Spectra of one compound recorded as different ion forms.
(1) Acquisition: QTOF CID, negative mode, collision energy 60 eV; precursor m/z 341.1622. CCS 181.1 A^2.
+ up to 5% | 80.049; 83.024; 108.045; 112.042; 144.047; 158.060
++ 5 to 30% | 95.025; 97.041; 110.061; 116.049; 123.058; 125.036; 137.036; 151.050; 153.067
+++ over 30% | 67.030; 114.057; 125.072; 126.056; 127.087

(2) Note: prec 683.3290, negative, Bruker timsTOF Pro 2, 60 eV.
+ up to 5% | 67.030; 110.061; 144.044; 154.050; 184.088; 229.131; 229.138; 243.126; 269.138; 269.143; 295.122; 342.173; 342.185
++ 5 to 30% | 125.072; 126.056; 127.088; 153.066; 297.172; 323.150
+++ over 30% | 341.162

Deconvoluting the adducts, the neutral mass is 342.1695 from 341.1622 as [M-H]-; 342.1681 from 683.3290 as [2M-H]-.
1. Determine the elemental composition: C18H22N4O3
2. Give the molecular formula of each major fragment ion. from the [2M-H]- precursor, 341.162 C18H21N4O3-, 297.172 C17H21N4O-, 153.066 C7H9N2O2-, 127.088 C6H11N2O-, 126.056 C6H8NO2-
3. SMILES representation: O=C(CN1CCCC1C(=O)O)NCc1ccccc1Cn1cccn1
4. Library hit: 1-{[({2-[(1H-pyrazol-1-yl)methyl]phenyl}methyl)carbamoyl]methyl}pyrrolidine-2-carboxylic acid
